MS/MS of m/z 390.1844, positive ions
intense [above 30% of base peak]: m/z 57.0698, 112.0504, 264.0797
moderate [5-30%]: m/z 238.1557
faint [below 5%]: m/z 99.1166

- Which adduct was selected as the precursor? [M+H]+
- Formulas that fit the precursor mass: C23H23F4N (+1.2 ppm), C17H25F2N3O5 (+2.3 ppm), C22H28ClNO3 (+3.5 ppm), C21H28NO4P (+3.9 ppm), C17H25F6NO2 (-4.7 ppm); 45 CHNOPSFCl formulas within 5 ppm
- Give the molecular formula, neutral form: C17H25F2N3O5
- Determine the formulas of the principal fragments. 264.0797 C9H12F2N3O4+; 112.0504 C4H6N3O+; 57.0698 C4H9+
- Telltale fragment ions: 57.0698 = butyl cation
- Identify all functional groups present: amide; alcohol; pyrimidine
- Structure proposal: CCCC(CCC)C(=O)Nc1ccn(C2OC(CO)C(O)C2(F)F)c(=O)n1
- Which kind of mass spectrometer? Orbitrap ID-X
- Collision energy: NCE 30
